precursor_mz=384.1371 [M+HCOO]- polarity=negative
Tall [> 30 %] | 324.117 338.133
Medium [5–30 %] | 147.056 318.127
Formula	C16H19F2N3O3
Fragments	338.133 C16H18F2N3O3-; 324.117 C15H16F2N3O3-; 147.056 C8H7N2O-
Smiles	COc1cccn2ncc(C(=O)NCC3(O)CCC(F)(F)CC3)c12
Instrument	Bruker timsTOF Pro 2
Collision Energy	20 eV
Ccs	185.2
